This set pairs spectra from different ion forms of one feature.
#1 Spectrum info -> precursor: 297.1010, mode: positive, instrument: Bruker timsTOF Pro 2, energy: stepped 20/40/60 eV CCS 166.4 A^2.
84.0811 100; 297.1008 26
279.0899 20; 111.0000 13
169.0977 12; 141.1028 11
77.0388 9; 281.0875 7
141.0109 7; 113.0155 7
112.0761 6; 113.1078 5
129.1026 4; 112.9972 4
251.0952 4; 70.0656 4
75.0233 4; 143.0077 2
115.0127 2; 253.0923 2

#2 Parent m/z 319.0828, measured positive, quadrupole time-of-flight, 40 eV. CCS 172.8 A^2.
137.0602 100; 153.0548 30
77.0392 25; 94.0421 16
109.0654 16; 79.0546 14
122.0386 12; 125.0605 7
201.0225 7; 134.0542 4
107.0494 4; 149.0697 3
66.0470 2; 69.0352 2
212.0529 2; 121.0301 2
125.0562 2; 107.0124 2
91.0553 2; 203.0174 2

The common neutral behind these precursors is 296.0937 from 297.1010 as [M+H]+, 296.0936 from 319.0828 as [M+Na]+.
1. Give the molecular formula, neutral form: C14H17ClN2O3
2. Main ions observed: from the [M+H]+ precursor, 279.0899 C14H16ClN2O2+, 169.0977 C8H13N2O2+, 141.1028 C7H13N2O+, 111.0000 C6H4Cl+, 84.0811 C5H10N+
3. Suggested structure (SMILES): O=C(COc1ccccc1Cl)NC1CCCCNC1=O
